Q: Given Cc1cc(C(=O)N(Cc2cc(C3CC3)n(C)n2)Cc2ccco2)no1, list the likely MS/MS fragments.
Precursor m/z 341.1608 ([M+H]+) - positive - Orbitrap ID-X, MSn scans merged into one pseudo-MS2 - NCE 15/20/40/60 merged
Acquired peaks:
53.0384;0.12 C4H5+
81.0332;0.97 C5H5O+
135.0915;0.34 C8H11N2+
145.0758;0.14 C9H9N2+
171.0915;0.12
187.1229;0.26
215.1180;1.00 C13H15N2O+
341.1607;0.14 C18H21N4O3+
